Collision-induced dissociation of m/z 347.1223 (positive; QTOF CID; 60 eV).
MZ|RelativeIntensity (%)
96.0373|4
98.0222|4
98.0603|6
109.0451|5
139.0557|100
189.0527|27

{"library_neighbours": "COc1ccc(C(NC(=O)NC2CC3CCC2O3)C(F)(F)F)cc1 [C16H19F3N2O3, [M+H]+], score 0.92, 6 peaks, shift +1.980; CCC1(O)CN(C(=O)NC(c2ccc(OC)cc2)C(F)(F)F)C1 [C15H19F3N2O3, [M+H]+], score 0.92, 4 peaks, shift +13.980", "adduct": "[M+H]+", "neutral_mass": "346.1140", "formula": "C15H17F3N2O4", "smiles": "COc1ccc(C(NC(=O)NC2CC(C(=O)O)C2)C(F)(F)F)cc1", "name": "3-({[2,2,2-trifluoro-1-(4-methoxyphenyl)ethyl]carbamoyl}amino)cyclobutane-1-carboxylic acid"}
